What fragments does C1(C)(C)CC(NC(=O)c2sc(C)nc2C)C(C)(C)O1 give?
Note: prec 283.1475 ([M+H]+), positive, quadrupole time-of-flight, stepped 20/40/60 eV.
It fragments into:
[283.1481,100] C14H23N2O2S+, [114.0380,38] C5H8NS+, [140.0172,25] C6H6NOS+, [227.0852,24] C10H15N2O2S+, [225.1060,13] C11H17N2OS+, [73.0110,11], [157.0435,10] C6H9N2OS+, [70.9953,7].
Collision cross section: 172.8
